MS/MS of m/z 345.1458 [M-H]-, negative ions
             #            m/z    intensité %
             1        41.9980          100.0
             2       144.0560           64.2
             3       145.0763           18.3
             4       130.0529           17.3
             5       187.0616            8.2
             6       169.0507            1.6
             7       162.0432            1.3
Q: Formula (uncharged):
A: C19H18N6O
Q: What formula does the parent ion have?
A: C19H17N6O-
Q: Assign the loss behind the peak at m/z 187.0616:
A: C10H10N2
Q: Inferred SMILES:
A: Cn1c(CCNC(=O)c2cc(-c3ccccn3)n[nH]2)nc2ccccc21
Q: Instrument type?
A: Orbitrap ID-X
Q: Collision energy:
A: NCE 60
